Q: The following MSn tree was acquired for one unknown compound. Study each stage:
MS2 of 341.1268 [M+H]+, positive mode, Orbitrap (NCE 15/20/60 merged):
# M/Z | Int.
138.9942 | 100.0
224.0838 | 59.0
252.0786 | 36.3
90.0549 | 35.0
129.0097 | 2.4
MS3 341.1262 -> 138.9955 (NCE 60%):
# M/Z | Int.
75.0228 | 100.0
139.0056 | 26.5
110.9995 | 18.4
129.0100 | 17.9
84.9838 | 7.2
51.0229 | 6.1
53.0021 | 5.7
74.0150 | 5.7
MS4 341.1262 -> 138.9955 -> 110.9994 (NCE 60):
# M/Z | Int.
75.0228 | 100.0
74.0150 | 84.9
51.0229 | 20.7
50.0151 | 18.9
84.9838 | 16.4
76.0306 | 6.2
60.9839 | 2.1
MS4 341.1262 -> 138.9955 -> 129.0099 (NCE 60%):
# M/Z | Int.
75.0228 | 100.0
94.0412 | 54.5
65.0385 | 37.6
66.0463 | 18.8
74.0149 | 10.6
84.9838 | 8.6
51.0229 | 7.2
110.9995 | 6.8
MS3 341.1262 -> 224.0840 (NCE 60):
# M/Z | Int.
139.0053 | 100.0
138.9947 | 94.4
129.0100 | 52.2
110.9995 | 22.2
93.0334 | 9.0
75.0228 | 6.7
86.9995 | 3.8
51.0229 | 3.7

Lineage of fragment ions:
C16H22ClN2O4+ -(C9H18N2O3)-> C7H4ClO+ -(CO)-> C6H4Cl+
C16H22ClN2O4+ -(C4H7NO3)-> C12H15ClNO+
FORMULA: C16H21ClN2O4
SMILES: CC(C)CC(NC(=O)c1ccc(Cl)cc1)C(=O)NCCC(=O)O
